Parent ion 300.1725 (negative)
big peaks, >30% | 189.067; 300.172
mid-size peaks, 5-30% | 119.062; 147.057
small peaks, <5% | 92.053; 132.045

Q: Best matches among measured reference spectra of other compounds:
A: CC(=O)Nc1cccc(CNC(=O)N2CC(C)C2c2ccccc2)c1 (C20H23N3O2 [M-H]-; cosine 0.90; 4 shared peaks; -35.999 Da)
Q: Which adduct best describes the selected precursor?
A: [M-H]-
Q: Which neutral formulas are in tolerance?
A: C12H26F3N3S (-0.6 ppm), C9H25ClFN7O (+1.5 ppm), C17H23N3O2 (+2.5 ppm), C12H24ClN7 (+5.3 ppm); 15 CHNOPSFCl formulas within 10 ppm
Q: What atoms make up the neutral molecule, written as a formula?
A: C17H23N3O2
Q: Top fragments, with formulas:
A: 189.067 C10H9N2O2-; 147.057 C8H7N2O-; 119.062 C7H7N2-
Q: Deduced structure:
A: C=CC1CCN(C(=O)NCc2cccc(NC(C)=O)c2)CC1
Q: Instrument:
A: Bruker timsTOF Pro 2
Q: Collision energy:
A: stepped 20/40/60 eV
Q: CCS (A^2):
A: 175.4
